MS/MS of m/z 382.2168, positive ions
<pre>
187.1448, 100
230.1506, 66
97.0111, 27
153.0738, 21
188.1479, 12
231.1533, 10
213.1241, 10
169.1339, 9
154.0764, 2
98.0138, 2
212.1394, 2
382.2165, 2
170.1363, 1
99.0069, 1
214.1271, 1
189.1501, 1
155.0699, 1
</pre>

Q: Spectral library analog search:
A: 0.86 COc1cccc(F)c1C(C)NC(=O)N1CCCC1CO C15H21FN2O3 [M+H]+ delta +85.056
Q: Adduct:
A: [M+H]+
Q: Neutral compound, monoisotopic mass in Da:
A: 381.2086
Q: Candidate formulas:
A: C24H28FNO2 (-2.3 ppm), C19H31N3O3S (+2.4 ppm), C11H27F4N7O3 (-4.3 ppm); 45 CHNOPSFCl formulas within 10 ppm
Q: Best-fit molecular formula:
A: C19H31N3O3S
Q: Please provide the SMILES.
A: CC(C)CC(NC(=O)N1CCCC(O)(CC(=O)N(C)C)C1)c1cccs1
Q: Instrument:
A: Bruker timsTOF Pro 2
Q: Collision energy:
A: 20 eV
Q: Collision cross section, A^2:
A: 192.8
